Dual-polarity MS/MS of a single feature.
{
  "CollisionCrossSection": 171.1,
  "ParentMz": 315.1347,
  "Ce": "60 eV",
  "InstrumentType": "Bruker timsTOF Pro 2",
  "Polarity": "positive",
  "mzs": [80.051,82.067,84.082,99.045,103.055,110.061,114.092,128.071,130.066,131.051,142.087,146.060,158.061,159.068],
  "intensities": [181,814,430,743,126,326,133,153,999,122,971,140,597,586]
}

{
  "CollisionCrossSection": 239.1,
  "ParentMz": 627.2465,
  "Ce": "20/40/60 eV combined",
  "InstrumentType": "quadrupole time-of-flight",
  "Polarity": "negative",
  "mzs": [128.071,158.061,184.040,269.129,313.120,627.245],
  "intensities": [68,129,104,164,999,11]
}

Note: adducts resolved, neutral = 314.1274 from 315.1347 as [M+H]+, 314.1269 from 627.2465 as [2M-H]-.
Formula: C17H18N2O4
Fragments: from the [M+H]+ precursor, 158.061 C10H8NO+; 142.087 C7H12NO2+; 130.066 C9H8N+; 99.045 C5H7O2+; 82.067 C5H8N+
Smiles: c12ccccc1n(CC(=O)N1CCCC(C(=O)O)C1)ccc2=O
